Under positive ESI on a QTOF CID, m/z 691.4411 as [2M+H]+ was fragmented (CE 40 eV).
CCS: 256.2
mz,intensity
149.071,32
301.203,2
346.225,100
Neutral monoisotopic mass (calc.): 345.2165
Based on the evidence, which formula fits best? C18H27N5O2
What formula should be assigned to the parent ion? C36H55N10O4+
Compound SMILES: n1cc(C(=O)N2CCC(N3CCCC3C(N)=O)CC2)ccc1N(C)C
